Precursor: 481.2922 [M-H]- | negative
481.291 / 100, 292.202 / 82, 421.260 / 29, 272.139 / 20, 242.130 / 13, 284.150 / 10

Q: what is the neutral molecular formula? C26H38N6O3. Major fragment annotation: 421.260 C25H33N4O2-, 292.202 C16H26N3O2-, 272.139 C15H18N3O2-. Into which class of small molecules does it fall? Carboxylic acids and derivatives / Amino acids, peptides, and analogues. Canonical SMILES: NC(=O)C(Cc1ccccc1)NC(=O)C(CCCN=C(N)N)NC(=O)C12CC3CC(CC(C3)C1)C2. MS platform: Orbitrap ID-X, MSn scans merged into one pseudo-MS2. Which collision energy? merged NCE 20/40/45/60.
